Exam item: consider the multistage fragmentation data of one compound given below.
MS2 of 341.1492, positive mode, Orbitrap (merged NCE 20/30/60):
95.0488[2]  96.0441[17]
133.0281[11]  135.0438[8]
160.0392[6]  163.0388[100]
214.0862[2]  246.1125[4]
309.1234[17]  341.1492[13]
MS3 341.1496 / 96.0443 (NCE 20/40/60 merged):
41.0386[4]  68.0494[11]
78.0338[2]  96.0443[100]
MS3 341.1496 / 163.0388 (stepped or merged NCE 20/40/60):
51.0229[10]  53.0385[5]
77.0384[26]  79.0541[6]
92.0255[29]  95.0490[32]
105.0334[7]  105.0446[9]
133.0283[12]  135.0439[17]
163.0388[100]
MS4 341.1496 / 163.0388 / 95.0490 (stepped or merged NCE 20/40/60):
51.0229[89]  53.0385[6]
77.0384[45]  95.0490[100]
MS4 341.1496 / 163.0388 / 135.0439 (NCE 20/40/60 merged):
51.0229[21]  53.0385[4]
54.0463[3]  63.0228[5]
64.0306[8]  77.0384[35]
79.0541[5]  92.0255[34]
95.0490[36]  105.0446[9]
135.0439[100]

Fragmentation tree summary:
C19H21N2O4+, minus C14H15NO3 gives C5H6NO+
C19H21N2O4+, minus C10H14N2O gives C9H7O3+, minus C3O2 gives C6H7O+
C19H21N2O4+, minus C10H14N2O gives C9H7O3+, minus CO gives C8H7O2+
adduct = [M+H]+
formula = C19H20N2O4
smiles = COC(=O)c1ccccc1C(=O)N1CCC(Oc2cccnc2)CC1
